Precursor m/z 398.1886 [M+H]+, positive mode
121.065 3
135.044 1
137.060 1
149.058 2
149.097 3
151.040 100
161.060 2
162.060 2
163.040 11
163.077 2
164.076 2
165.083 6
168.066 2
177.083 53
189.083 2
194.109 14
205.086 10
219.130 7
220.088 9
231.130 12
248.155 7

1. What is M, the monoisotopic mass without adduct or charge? 397.1802
2. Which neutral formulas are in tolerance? C24H28ClNO2 (+1.2 ppm), C22H27N3O2S (-2.7 ppm), C22H24FN3O3 (+2.9 ppm), C20H26F3N3S (+3.4 ppm), C13H28ClN7O5 (-6.9 ppm); 82 CHNOPSFCl formulas within 10 ppm
3. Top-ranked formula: C22H24FN3O3
4. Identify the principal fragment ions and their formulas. 205.086 C12H13O3+, 194.109 C10H13FN3+, 177.083 C10H10FN2+, 163.040 C9H7O3+, 151.040 C8H7O3+
5. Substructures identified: amide, methoxy, benzene ring, imidazole, aryl fluoride
6. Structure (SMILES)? COc1ccc(C(=O)NCCc2nc3cc(F)ccc3n2C)c(OCC2CC2)c1
7. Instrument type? Bruker timsTOF Pro 2
8. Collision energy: 40 eV
9. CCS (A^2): 201.0
